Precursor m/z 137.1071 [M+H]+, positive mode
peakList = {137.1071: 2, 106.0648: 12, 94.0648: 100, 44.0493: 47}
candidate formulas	C8H12N2 (-1.7 ppm)
formula	C8H12N2
class	Organic nitrogen compounds > Organonitrogen compounds > Amines
np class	Alkaloids; Nicotinic acid alkaloids
smiles	CNCCc1ccccn1
name	betahistine
instrument	Orbitrap ID-X
collision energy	NCE 30%
